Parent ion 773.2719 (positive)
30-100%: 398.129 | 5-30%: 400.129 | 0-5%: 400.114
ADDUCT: [2M+Na]+
FORMULA: C22H21N3OS
INSTRUMENT: Bruker timsTOF Pro 2
COLLISION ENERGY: 60 eV
CCS: 255.3
